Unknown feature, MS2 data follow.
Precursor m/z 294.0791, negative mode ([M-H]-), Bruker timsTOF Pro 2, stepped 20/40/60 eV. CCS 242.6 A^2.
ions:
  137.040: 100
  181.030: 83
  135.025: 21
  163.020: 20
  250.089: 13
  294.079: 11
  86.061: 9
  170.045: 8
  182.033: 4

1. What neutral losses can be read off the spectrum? CO2 (carbon dioxide) to 250.089
2. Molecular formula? C14H14FNO5
3. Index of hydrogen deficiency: 8
4. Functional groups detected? carboxylic acid, amide, benzene ring, morpholine, aryl fluoride
5. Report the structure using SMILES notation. O=C(O)C1COCCN1C(=O)C1Cc2cc(F)ccc2O1
